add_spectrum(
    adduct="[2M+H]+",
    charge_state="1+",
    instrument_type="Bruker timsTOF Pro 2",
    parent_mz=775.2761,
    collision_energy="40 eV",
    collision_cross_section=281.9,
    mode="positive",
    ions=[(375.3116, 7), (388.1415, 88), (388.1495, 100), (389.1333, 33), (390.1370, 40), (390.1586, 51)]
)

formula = C20H22ClN3O3
fragments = 388.1415 C20H23ClN3O3+
